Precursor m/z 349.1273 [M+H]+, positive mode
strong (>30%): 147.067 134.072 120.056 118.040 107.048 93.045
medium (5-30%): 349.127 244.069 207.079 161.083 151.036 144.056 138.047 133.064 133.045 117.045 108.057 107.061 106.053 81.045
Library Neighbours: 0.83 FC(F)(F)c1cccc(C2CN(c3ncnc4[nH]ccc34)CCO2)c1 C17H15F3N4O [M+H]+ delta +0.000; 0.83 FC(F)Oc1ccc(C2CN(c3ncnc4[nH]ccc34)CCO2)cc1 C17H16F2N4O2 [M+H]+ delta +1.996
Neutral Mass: 348.1198
Candidate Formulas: C17H15F3N4O (+0.7 ppm), C10H26FN4O2PS2 (-5.3 ppm), C11H18ClFN8O2 (-7.2 ppm); 91 CHNOPSFCl formulas within 10 ppm
Formula: C17H15F3N4O
Fragments: 120.056 C6H6N3+; 118.040 C6H4N3+; 107.048 C7H7O+
Smiles: FC(F)(F)c1ccccc1C1CN(c2ncnc3[nH]ccc23)CCO1
Instrument: Bruker timsTOF Pro 2
Collision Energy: 60 eV
Ccs: 176.9
